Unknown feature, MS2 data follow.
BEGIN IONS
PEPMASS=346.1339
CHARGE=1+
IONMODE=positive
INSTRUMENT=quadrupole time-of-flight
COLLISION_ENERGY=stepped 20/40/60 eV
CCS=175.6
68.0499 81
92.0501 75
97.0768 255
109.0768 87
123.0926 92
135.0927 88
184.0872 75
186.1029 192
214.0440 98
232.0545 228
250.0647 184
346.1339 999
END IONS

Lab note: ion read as [M+H]+, so M = 346.1339 - 1.0073 = 345.1266 Da.
Note: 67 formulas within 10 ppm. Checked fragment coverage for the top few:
C16H19N5O2S +2.0 ppm, 100%
C14H21FN3O4P +3.6 ppm, 95%
C11H20ClN9S +4.4 ppm, 88%
C13H17F2N5O4 +5.1 ppm, 95%
The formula C16H19N5O2S best accounts for the observed fragments, at +2.0 ppm and RDBE 10.
Fragment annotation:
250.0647 C11H12N3O2S+, loss of C5H8N2
232.0545 C11H10N3OS+, loss of C5H10N2O
214.0440 C11H8N3S+, loss of C5H12N2O2
186.1029 C11H12N3+, loss of C5H8N2O2S
135.0927 C8H11N2+, loss of C8H9N3O2S
123.0926 C7H11N2+, loss of C9H9N3O2S
97.0768 C5H9N2+, loss of C11H11N3O2S
Bond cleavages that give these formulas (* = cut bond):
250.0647 *C1CN(CC2=Nc3ccccc3S(=O)(=O)N2)C1
135.0927 *CC(C*)n1nc(C)cc1C
97.0768 *n1nc(C)cc1C
In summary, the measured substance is Cc1cc(C)n(C2CN(CC3=Nc4ccccc4S(=O)(=O)N3)C2)n1, of composition C16H19N5O2S.
